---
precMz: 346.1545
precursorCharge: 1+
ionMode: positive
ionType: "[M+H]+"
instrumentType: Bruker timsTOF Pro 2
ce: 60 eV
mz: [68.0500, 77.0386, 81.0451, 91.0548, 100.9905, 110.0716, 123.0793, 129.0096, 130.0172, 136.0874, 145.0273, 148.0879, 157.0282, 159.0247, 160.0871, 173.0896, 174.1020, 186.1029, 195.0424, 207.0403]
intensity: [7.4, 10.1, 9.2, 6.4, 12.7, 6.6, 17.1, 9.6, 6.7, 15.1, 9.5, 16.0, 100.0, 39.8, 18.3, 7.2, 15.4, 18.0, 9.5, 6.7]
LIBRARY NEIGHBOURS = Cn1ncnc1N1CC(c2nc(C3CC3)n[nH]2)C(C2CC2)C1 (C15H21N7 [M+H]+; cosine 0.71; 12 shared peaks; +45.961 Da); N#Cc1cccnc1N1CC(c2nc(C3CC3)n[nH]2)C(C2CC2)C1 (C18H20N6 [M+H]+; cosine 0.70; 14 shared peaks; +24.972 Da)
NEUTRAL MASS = 345.1469
CANDIDATE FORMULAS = C16H20ClN7 (+1.0 ppm), C10H21F2N5O6 (+3.6 ppm), C13H26ClF2N3OS (+5.5 ppm), C10H22ClF2N7O2 (-5.6 ppm), C12H26F2N3O2PS (+6.0 ppm); 56 CHNOPSFCl formulas within 10 ppm
FORMULA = C16H20ClN7
FRAGMENTS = 186.1029 C11H12N3+; 174.1020 C10H12N3+; 160.0871 C9H10N3+; 157.0282 C5H6ClN4+; 136.0874 C7H10N3+; 129.0096 C4H4ClN3+; 123.0793 C6H9N3+; 77.0386 C6H5+
RDBE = 10
SMILES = Nc1ncnc(N2CC(c3nc(C4CC4)n[nH]3)C(C3CC3)C2)c1Cl
